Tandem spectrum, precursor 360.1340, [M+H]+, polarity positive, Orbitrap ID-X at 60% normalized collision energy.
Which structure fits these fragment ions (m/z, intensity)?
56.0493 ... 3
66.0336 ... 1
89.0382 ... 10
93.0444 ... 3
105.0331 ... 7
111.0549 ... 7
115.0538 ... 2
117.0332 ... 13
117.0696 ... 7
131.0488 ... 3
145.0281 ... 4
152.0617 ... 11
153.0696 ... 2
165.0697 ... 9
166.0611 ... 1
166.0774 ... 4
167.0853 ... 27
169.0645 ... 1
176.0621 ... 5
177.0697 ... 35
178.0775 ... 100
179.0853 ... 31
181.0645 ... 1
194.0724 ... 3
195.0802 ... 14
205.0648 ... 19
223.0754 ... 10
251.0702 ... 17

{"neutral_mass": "359.1270", "precursor_ion": "C21H18N3O3+", "fragments": "205.0648 C15H9O+; 179.0853 C14H11+; 178.0775 C14H10+; 177.0697 C14H9+; 167.0853 C13H11+", "diagnostic_ions": "105.0331 = benzoyl", "formula": "C21H17N3O3", "rdbe": "15", "groups": "lactone, amide, benzene ring, pyrimidine", "name": "1-oxo-3-phenyl-N-[(pyrimidin-2-yl)methyl]-3,4-dihydro-1H-2-benzopyran-6-carboxamide", "smiles": "C1(=O)OC(c2ccccc2)Cc2cc(C(=O)NCc3ncccn3)ccc21"}
